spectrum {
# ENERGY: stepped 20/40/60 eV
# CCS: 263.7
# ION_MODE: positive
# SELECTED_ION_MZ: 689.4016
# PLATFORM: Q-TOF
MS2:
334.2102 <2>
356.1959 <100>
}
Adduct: [2M+Na]+
Formula: C18H27N3O3
